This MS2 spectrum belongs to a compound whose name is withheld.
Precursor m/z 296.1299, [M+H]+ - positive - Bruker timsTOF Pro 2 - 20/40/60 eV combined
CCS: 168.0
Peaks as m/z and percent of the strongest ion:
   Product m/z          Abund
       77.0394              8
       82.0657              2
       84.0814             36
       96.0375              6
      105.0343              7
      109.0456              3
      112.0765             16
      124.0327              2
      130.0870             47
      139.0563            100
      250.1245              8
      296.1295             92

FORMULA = C15H18FNO4
SMILES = COc1ccc(CC(=O)N2CCC(C)(C(=O)O)C2)cc1F
NAME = 1-[2-(3-fluoro-4-methoxyphenyl)acetyl]-3-methylpyrrolidine-3-carboxylic acid
